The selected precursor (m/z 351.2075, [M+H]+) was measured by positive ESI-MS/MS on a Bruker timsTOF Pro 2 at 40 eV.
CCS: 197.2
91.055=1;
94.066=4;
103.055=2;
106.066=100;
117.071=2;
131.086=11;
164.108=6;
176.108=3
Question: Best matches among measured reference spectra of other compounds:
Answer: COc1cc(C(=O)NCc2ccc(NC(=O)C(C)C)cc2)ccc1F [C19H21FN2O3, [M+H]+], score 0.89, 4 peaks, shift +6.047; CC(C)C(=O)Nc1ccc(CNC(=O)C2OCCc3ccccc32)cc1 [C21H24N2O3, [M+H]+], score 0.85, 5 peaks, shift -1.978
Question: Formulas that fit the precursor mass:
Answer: C22H26N2O2 (+2.3 ppm), C14H31ClN6S (-4.9 ppm), C11H26N8O5 (-6.8 ppm), C15H31FN4S2 (+8.0 ppm), C18H22N8 (+9.9 ppm); 33 CHNOPSFCl formulas within 10 ppm
Question: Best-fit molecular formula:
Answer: C22H26N2O2
Question: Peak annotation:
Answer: 176.108 C11H14NO+; 164.108 C10H14NO+; 131.086 C10H11+; 106.066 C7H8N+; 94.066 C6H8N+
Question: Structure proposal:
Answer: CC(C)C(=O)Nc1ccc(CNC(=O)C2(c3ccccc3)CCC2)cc1
Question: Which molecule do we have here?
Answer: N-{[4-(2-methylpropanamido)phenyl]methyl}-1-phenylcyclobutane-1-carboxamide
